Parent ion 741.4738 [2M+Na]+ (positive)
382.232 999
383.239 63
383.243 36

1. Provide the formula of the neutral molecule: C18H29N7O
2. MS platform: Bruker timsTOF Pro 2
3. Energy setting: 40 eV
